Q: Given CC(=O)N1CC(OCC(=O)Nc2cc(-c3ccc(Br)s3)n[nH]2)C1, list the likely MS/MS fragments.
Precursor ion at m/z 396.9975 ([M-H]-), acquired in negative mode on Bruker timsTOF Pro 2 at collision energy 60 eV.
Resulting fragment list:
tall, 30-100%: [78.9176 [Br-]; 200.0284 [C10H6N3S-]]
medium, 5-30%: [171.0138; 187.9948]
short, 0-5%: [92.9824; 128.0506; 162.0127 [C7H4N3S-]; 241.9383 [C7H5BrN3S-]]
